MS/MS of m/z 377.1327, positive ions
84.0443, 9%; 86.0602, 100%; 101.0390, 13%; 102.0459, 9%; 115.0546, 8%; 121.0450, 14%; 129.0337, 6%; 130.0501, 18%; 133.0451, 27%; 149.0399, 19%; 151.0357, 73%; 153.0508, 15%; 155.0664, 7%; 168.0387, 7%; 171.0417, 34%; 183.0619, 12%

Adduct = [M+H]+
Neutral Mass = 376.1246
Formula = C16H19F3N2O5
Fragments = 183.0619 C10H9F2O+, 171.0417 C9H6F3+, 153.0508 C9H7F2+, 151.0357 C9H5F2+, 130.0501 C5H8NO3+, 115.0546 C9H7+, 86.0602 C4H8NO+, 84.0443 C4H6NO+
Smiles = C(COC)(NC(=O)N1CCOC(C(=O)O)C1)c1cccc(C(F)(F)F)c1
Instrument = Bruker timsTOF Pro 2
Collision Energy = 60 eV
Ccs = 182.4
